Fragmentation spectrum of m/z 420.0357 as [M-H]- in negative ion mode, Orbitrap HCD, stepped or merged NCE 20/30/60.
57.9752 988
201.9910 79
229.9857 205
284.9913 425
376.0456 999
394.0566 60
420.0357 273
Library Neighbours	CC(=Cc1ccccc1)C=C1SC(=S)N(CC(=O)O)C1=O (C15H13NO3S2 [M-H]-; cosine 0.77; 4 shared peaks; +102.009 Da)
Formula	C22H15NO4S2
Neutral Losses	CO2 (carbon dioxide) to 376.0456
Groups	carboxylic acid, lactam, thioether, benzene ring, furan
Name	Leukadherin-1
Smiles	O=C(O)c1ccc(-c2ccc(C=C3SC(=S)N(Cc4ccccc4)C3=O)o2)cc1
